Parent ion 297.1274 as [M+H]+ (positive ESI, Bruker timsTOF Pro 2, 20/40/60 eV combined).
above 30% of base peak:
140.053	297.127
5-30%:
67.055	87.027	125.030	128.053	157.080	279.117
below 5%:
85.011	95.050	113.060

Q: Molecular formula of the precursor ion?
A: C14H21N2O3S+
Q: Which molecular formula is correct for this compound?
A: C14H20N2O3S
Q: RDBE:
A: 6
Q: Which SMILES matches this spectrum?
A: CCc1cnc(CCNC(=O)C2CCC(C(=O)O)C2)s1
